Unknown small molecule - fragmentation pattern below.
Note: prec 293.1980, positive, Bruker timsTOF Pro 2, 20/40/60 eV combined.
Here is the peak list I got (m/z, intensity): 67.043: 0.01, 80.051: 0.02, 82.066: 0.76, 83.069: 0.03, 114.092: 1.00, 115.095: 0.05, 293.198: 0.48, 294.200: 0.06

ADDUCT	[M+H]+
NEUTRAL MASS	292.1899
FRAGMENTS	114.092 C6H12NO+; 82.066 C5H8N+
FORMULA	C15H24N4O2
GROUPS	amide; methoxy; tertiary amine; pyrrolidine; pyrimidine
SMILES	COC1CC(C(=O)Nc2cnc(C(C)(C)C)nc2)N(C)C1
NAME	(2S,4S)-N-(2-tert-butylpyrimidin-5-yl)-4-methoxy-1-methylpyrrolidine-2-carboxamide
